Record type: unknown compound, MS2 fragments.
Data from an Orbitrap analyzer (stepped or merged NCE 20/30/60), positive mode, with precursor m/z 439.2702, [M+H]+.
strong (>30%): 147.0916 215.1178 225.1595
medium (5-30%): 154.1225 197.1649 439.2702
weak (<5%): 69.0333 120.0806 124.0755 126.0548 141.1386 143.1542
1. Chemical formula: C25H34N4O3
2. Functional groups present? amide; lactam; tertiary amine; benzene ring; piperazine
3. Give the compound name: 4-(4-BUTYLPIPERAZINE-1-CARBONYL)-1-(1-CYCLOPROPANECARBONYL-2,3-DIHYDRO-1H-INDOL-5-YL)PYRROLIDIN-2-ONE
4. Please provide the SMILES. CCCCN1CCN(C(=O)C2CC(=O)N(c3ccc4c(c3)CCN4C(=O)C3CC3)C2)CC1
